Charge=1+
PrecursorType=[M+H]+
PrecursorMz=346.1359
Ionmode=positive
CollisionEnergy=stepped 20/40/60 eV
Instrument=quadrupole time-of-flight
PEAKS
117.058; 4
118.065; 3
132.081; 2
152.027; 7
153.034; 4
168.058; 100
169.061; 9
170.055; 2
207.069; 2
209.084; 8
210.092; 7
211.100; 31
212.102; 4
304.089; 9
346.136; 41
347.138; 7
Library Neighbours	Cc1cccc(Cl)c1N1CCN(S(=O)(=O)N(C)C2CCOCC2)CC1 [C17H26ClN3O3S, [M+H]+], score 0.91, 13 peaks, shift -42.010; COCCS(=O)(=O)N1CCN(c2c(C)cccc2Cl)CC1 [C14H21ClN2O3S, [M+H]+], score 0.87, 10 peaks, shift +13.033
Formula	C15H24ClN3O2S
Fragments	304.089 C12H19ClN3O2S+, 211.100 C11H16ClN2+, 168.058 C9H11ClN+
Smiles	Cc1cccc(Cl)c1N1CCN(S(=O)(=O)N(C)C(C)C)CC1
